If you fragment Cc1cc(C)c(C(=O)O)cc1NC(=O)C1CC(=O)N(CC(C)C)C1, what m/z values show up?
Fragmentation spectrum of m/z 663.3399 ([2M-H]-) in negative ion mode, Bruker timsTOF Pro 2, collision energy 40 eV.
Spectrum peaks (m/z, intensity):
166.0874(2) (C9H12NO2-),231.1139(6) (C13H15N2O2-),287.1760(45) (C17H23N2O2-),331.1662(100) (C18H23N2O4-)
CCS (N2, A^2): 259.7
